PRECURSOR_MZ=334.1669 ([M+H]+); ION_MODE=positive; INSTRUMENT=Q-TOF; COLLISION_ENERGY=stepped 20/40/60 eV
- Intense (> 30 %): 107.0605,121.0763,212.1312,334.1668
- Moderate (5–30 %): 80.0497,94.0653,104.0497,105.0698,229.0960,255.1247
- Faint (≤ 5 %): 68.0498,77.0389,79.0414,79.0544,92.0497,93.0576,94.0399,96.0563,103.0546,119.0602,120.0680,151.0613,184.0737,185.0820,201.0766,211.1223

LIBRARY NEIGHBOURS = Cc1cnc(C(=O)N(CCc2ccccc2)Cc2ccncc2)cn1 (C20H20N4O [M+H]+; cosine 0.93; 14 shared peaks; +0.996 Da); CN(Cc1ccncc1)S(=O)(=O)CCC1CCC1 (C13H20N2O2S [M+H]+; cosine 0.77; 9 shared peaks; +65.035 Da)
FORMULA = C19H19N5O
GROUPS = amide, benzene ring, pyridine
SMILES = Nc1nccnc1C(=O)N(CCc1ccccc1)Cc1ccncc1
NAME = 3-amino-N-(2-phenylethyl)-N-[(pyridin-4-yl)methyl]pyrazine-2-carboxamide
